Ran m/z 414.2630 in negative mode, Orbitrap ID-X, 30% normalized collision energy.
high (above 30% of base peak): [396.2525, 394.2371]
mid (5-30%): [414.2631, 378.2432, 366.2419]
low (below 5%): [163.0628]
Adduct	[M-H]-
Formula	C25H37NO4
Fragments	396.2525 C25H34NO3-, 378.2432 C25H32NO2-, 366.2419 C24H32NO2-, 163.0628 C9H9NO2-
Class	Benzene and substituted derivatives / Benzyl alcohols
Name	salmeterol
Smiles	OCc1cc(C(O)CNCCCCCCOCCCCc2ccccc2)ccc1O
